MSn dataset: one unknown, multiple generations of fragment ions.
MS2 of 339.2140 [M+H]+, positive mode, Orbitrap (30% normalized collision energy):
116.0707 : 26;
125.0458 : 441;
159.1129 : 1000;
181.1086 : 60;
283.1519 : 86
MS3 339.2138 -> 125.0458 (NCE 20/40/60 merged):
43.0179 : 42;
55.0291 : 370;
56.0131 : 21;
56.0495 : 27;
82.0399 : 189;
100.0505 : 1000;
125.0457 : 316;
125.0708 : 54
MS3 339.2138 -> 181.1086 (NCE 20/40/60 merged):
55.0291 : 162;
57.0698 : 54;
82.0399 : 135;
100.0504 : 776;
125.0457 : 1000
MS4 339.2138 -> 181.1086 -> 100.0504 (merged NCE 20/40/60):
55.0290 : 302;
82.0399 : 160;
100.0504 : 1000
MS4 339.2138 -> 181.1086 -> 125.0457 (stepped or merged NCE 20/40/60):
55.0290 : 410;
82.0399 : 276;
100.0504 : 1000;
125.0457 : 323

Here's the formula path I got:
C15H27N6O3+ -(C11H22N2O2)-> C4H5N4O+
C15H27N6O3+ -(C7H14N2O2)-> C8H13N4O+ -(C4H8)-> C4H5N4O+
formula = C15H26N6O3
smiles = COCC(=O)N1CCN(C(=O)NCc2ncnn2C(C)(C)C)CC1
